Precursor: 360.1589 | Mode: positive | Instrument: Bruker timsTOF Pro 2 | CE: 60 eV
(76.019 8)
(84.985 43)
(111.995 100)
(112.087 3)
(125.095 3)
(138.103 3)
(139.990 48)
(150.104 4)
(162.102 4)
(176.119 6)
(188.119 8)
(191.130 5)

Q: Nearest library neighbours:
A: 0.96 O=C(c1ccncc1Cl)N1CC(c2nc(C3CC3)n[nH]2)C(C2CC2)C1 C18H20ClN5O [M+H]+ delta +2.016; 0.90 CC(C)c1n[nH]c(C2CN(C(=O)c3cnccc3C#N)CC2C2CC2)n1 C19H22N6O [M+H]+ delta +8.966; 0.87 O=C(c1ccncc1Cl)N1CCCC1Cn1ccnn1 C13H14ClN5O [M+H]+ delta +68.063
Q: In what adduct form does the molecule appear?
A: [M+H]+
Q: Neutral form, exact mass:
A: 359.1513
Q: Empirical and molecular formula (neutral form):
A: C18H22ClN5O
Q: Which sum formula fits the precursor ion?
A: C18H23ClN5O+
Q: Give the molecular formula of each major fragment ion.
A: 188.119 C11H14N3+; 139.990 C6H3ClNO+; 111.995 C5H3ClN+
Q: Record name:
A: 3-chloro-4-[(3R,4R)-3-cyclopropyl-4-[3-(propan-2-yl)-1H-1,2,4-triazol-5-yl]pyrrolidine-1-carbonyl]pyridine
Q: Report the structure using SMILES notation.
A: CC(C)c1n[nH]c(C2CN(C(=O)c3ccncc3Cl)CC2C2CC2)n1
